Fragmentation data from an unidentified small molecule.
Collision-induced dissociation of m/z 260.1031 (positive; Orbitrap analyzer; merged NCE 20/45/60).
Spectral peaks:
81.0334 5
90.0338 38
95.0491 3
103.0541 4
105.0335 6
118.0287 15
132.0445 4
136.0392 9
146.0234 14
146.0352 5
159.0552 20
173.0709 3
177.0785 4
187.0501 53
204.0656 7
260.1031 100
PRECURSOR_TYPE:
[M+H]+
Annotated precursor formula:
C13H14N3O3+
Which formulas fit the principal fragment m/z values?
187.0501 C10H7N2O2+; 159.0552 C9H7N2O+; 90.0338 C6H4N+
Single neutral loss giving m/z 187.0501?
C3H7NO
What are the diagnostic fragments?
105.0335 = benzoyl
From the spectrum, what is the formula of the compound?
C13H13N3O3
Present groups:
amide; alcohol; benzene ring
Propose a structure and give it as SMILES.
Cc1nnc(-c2cccc(C(=O)N3CC(O)C3)c2)o1
